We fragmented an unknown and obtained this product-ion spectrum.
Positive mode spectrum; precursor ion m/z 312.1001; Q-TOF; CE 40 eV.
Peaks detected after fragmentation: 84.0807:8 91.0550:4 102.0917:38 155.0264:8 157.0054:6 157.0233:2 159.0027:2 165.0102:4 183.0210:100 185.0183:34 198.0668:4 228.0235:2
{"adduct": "[M+H]+", "formula": "C15H18ClNO4", "smiles": "CC1CN(C(=O)Cc2cc(Cl)c3c(c2)OCCO3)CCO1"}
